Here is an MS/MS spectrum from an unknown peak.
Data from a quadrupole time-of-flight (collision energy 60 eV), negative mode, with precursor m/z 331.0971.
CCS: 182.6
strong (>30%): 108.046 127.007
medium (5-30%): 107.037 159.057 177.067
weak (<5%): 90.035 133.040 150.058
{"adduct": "[M-H]-", "neutral_mass": "332.1040", "precursor_ion": "C16H16ClN4O2-", "fragments": "177.067 C9H9N2O2-, 159.057 C9H7N2O-, 150.058 C8H8NO2-, 127.007 C5H4ClN2-, 108.046 C6H6NO-", "formula": "C16H17ClN4O2", "smiles": "c1nc(N2CCN(C(=O)c3ccc(C)[nH]c3=O)CC2)ccc1Cl"}
